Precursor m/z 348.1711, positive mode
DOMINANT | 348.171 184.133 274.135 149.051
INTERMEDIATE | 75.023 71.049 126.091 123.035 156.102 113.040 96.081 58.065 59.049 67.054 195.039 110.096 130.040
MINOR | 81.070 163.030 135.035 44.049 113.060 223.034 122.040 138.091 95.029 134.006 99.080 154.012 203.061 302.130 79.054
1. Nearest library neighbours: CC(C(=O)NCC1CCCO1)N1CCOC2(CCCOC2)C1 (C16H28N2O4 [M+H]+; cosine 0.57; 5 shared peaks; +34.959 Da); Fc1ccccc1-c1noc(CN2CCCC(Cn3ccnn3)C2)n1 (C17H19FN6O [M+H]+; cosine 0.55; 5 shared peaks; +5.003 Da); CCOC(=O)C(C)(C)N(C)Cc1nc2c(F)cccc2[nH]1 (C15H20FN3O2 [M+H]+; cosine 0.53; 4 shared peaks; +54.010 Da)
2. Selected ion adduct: [M+H]+
3. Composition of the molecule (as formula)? C18H22FN3O3
4. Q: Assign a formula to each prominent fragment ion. 274.135 C15H17FN3O+, 184.133 C10H18NO2+, 149.051 C8H6FN2+
5. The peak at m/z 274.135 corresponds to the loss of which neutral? C3H6O2
6. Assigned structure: CCOCC(=O)N1CCCC(Cc2nc(-c3ccccc3F)no2)C1
7. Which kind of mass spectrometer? Orbitrap ID-X, MSn scans merged into one pseudo-MS2
8. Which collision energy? stepped or merged NCE 20/30/40/60
